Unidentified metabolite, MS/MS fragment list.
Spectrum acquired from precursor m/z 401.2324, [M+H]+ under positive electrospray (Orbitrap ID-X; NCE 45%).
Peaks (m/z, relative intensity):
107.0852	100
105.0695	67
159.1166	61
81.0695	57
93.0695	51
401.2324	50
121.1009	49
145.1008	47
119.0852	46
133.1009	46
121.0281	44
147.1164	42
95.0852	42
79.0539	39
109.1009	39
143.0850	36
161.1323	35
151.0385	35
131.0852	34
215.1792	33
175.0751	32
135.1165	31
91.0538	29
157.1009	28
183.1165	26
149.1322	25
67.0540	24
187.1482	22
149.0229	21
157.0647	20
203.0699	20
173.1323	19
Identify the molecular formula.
C24H32O5
Compound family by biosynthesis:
Terpenoids > Steroids > Bufadienolides
Proposed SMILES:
CC12CCC(O)CC1CCC1C2CCC2(C)C(c3ccc(=O)oc3)C(O)C3OC132
Annotated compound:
Desacetylcinobufagin
Typical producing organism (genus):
Bufo
